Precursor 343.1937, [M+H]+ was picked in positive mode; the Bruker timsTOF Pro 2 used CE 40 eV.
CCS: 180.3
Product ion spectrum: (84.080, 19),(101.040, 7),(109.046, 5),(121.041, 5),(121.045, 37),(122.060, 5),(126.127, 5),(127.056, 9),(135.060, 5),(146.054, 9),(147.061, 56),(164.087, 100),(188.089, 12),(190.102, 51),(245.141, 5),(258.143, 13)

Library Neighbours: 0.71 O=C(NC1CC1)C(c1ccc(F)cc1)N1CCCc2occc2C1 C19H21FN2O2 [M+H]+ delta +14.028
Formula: C19H23FN4O
Groups: amide, tertiary amine, benzene ring, pyrrolidine, pyrazole, aryl fluoride
Smiles: C1CC(Cn2cccn2)N(C(C(=O)NC2CC2)c2ccc(F)cc2)C1
